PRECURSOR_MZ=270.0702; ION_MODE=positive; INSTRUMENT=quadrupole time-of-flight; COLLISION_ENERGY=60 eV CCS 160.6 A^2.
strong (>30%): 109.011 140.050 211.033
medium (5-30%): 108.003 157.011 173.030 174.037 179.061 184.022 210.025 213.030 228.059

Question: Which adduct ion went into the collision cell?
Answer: [M+H]+
Question: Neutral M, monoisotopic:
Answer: 269.0623
Question: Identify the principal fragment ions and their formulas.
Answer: 228.059 C12H10N3S+; 211.033 C12H7N2S+; 210.025 C12H6N2S+
Question: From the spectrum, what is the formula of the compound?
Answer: C14H11N3OS
Question: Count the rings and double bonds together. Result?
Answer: 11
Question: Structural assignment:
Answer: c1nc(NC(C)=O)ccc1-c1nc2ccccc2s1
Question: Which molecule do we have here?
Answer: N-[5-(1,3-benzothiazol-2-yl)pyridin-2-yl]acetamide
